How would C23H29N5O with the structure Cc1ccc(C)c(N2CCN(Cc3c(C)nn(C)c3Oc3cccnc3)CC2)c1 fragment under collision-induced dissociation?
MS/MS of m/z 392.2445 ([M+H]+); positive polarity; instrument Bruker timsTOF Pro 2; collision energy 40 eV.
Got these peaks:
mz_array <- c(78.035, 120.045, 130.066, 131.074, 158.062, 159.067, 161.072, 173.072, 174.103, 175.087, 187.075, 202.099)
intensity_array <- c(2, 2, 5, 21, 3, 6, 5, 2, 8, 10, 3, 100)
Collision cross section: 198.1
